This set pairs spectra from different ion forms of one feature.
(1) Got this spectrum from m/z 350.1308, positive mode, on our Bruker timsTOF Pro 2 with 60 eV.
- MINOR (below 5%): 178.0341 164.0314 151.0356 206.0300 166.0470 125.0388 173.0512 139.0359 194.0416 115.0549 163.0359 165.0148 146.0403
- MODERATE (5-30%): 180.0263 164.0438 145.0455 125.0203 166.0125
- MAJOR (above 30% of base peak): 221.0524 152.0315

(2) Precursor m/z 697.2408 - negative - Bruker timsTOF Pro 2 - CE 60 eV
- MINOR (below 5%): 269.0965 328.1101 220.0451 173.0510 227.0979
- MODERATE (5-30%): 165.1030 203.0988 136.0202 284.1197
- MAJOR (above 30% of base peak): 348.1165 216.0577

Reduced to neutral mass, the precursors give 349.1235 from 350.1308 as [M+H]+, 349.1240 from 697.2408 as [2M-H]-.
Question: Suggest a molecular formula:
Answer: C17H17F2N3O3
Question: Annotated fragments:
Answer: from the [2M-H]- precursor, 348.1165 C17H16F2N3O3-, 216.0577 C11H7FN3O-
Question: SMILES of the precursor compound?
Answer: O=C(O)C1CCN(C(=O)c2cn(C)nc2-c2ccc(F)cc2F)CC1
